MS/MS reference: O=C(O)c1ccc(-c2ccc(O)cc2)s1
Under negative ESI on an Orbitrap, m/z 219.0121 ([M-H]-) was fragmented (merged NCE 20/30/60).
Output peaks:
**Big peaks (>30%)** 175.0215 [C10H7OS-],219.0113 [C11H7O3S-]
**Mid-size peaks (5-30%)** 56.9800,117.0343,143.0498,146.0192 [C9H6S-],174.0141 [C10H6OS-]
**Small peaks (<5%)** 129.0342,141.0342
